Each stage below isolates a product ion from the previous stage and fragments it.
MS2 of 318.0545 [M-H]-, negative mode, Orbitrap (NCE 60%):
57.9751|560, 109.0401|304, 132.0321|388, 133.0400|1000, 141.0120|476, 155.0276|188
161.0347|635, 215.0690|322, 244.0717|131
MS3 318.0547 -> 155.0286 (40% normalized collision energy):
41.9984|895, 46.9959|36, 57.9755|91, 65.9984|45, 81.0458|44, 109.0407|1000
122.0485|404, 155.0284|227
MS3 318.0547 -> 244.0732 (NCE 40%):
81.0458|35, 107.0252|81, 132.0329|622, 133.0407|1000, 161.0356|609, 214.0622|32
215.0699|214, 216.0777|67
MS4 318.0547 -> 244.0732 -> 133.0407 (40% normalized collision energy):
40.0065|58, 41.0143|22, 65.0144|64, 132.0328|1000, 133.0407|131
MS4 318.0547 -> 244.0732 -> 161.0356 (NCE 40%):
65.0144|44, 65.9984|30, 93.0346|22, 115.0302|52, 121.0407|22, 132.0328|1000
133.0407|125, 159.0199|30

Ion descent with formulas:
C14H12N3O4S- -(C8H5NO3)-> C6H7N2OS-
formula	C14H13N3O4S
smiles	Cc1cc(=O)nc(SCC(=O)Nc2ccc3c(c2)OCO3)[nH]1
